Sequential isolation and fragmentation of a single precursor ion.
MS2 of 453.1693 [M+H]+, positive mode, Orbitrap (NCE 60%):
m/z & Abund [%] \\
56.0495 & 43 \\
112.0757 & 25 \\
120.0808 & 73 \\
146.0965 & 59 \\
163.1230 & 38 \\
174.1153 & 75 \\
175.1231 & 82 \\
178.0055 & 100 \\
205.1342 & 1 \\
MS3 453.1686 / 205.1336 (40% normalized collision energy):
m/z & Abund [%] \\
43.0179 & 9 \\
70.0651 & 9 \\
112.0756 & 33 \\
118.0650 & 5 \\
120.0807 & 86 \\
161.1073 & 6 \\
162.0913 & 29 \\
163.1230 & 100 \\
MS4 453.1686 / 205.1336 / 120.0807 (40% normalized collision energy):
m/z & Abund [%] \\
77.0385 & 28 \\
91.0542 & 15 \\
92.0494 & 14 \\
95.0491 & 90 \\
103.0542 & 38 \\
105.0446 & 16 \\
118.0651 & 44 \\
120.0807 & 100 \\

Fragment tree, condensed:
C24H26ClN4O3+, minus C12H9ClN2O2 gives C12H17N2O+, minus C4H7NO gives C8H10N+
Question: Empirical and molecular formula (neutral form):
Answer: C24H25ClN4O3
Question: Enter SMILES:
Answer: CC(=O)N1CCN(c2ccccc2CNC(=O)c2c(-c3ccccc3Cl)noc2C)CC1
